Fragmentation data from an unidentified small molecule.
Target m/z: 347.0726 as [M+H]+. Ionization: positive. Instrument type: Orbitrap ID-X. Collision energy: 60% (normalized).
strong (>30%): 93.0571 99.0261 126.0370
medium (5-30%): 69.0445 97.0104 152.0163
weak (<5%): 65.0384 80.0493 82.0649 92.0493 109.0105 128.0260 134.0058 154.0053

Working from [M+H]+: M = 347.0726 - 1.0073 = 346.0653 Da.
With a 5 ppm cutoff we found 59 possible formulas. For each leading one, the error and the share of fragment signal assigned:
C15H15N4O2PS 0.0 ppm, 100%
C16H15ClN4OS -0.5 ppm, 100%
C13H18N2O5S2 -1.1 ppm, 100%
Coverage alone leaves C16H15ClN4OS and C13H18N2O5S2 tied. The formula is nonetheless C16H15ClN4OS (-0.5 ppm, RDBE 11).
Consistent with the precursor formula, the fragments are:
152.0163 C7H6NOS+, loss of C9H10ClN3
134.0058 C7H4NS+, loss of C9H12ClN3O
128.0260 C6H7ClN+, loss of C10H9N3OS
126.0370 C6H8NS+, loss of C10H8ClN3O
99.0261 C5H7S+, loss of C11H9ClN4O
97.0104 C5H5S+, loss of C11H11ClN4O
93.0571 C6H7N+, loss of C10H9ClN3OS
69.0445 C3H5N2+, loss of C13H11ClN2OS
Confirmed: O=C(NCC(c1ccsc1)n1cccn1)Nc1ccccc1Cl (C16H15ClN4OS).
